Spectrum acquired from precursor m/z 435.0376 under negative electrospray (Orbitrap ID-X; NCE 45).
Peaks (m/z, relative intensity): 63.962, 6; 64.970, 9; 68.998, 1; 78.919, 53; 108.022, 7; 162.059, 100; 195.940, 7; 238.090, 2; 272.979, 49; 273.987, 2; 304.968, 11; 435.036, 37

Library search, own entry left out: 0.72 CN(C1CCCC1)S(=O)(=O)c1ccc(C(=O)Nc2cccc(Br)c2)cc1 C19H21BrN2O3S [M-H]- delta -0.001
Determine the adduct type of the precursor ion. [M-H]-
Exact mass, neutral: 436.0456
Suggest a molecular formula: C19H21BrN2O3S
Fragment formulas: 272.979 C13H8BrNO-, 195.940 C7H3BrNO-, 162.059 C6H12NO2S-, 78.919 Br-, 64.970 HO2S-
Substructure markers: 78.919 = bromide
Which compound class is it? Benzenoids > Benzene and substituted derivatives > Anilides
Proposed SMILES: O=C(Nc1cccc(Br)c1)c1cccc(S(=O)(=O)N2CCCCCC2)c1
Proper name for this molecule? AK-7
